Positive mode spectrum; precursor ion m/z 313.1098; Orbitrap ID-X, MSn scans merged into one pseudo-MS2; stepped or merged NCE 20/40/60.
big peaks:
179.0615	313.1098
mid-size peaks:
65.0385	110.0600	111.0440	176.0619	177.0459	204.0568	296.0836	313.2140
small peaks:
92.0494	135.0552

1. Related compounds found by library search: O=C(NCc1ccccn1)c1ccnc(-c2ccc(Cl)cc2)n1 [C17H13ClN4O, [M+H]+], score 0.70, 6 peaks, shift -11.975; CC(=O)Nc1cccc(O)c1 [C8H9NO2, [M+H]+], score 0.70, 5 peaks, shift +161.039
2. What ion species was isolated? [M+H]+
3. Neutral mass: 312.1023
4. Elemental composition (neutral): C16H13FN4O2
5. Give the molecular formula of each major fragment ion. 296.0836 C16H11FN3O2+, 204.0568 C10H7FN3O+, 176.0619 C9H7FN3+, 110.0600 C6H8NO+, 92.0494 C6H6N+, 65.0385 C5H5+
6. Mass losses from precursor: H3N (ammonia) to 296.0836
7. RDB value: 12
8. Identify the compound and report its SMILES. Oc1cccc(Nc2ncc(F)c(Nc3cccc(O)c3)n2)c1
